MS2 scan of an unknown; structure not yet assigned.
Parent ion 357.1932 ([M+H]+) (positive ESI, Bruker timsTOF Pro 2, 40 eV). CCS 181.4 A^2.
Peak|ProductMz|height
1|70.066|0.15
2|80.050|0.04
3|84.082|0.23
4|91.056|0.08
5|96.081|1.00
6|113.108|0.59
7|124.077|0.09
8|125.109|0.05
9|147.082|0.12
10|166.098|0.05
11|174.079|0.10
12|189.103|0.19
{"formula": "C19H24N4O3", "smiles": "COc1cccc(C2(c3noc(CN4CCCCC(N)C4=O)n3)CC2)c1"}
